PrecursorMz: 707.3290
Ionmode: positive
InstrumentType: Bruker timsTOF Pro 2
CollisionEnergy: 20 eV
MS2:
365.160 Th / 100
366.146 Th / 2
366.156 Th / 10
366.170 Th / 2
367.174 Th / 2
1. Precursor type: [2M+Na]+
2. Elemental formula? C18H22N4O3
